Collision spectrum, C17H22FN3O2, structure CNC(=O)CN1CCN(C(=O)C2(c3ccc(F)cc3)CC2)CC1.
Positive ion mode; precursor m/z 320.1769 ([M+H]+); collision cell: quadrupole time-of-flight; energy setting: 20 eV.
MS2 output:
{99.0921, 254} "C5H11N2+"
{135.0611, 780} "C9H8F+"
{156.1134, 50} "C7H14N3O+"
{163.0560, 178} "C10H8FO+"
{206.0978, 46} "C12H13FNO+"
{261.1402, 300} "C15H18FN2O+"
{277.1345, 25} "C15H18FN2O2+"
{320.1776, 1000} "C17H23FN3O2+"
Ion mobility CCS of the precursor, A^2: 178.3
